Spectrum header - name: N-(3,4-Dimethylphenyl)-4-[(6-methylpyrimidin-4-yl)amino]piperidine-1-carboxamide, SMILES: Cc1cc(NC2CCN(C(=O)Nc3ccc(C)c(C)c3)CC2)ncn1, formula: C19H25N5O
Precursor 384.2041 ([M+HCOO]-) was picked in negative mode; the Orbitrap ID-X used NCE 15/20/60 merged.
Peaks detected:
Dominant: m/z 191.130, 338.198, 44.998
Intermediate: m/z 108.056
Minor: m/z 134.072
